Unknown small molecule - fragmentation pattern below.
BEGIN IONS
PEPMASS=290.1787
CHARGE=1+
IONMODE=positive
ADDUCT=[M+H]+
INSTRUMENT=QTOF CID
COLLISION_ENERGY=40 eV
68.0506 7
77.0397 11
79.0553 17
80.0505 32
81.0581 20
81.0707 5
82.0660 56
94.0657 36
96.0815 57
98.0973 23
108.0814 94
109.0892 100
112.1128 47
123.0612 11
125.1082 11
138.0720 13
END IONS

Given [M+H]+, one obtains M = 290.1787 - 1.0073 = 289.1714 Da.
Neutral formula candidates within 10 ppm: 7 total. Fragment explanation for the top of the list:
C12H21F2N5O 0.0 ppm, 77%
C15H20FN5 +4.0 ppm, 77%
C12H24FN5S -7.7 ppm, 77%
Parsimony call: C15H20FN5 (+4.0 ppm, RDBE 8) beats C12H21F2N5O, which covers the fragments equally but needs more heteroatom kinds.
Sub-formulas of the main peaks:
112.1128 C7H14N+, loss of C8H7FN4
98.0973 C6H12N+, loss of C9H9FN4
96.0815 C6H10N+, loss of C9H11FN4
82.0660 C5H8N+, loss of C10H13FN4
79.0553 C6H7+, loss of C9H14FN5
Spectrum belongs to 4-{2-[5-(4-fluoro-3-methylphenyl)-2H-1,2,3,4-tetrazol-2-yl]ethyl}piperidine (C15H20FN5); structure given as Cc1cc(-c2nnn(CCC3CCNCC3)n2)ccc1F.
Some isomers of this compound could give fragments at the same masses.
